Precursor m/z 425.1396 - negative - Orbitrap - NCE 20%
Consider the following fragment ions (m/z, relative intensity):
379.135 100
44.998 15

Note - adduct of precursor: [M+HCOO]-
Empirical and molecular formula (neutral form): C19H20N6OS
Neutral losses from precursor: CH2O2 (formic acid from the adduct) to 379.135
What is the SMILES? O=C(CN1CCN(c2ccnc(-c3nccs3)n2)CC1)Nc1ccccc1
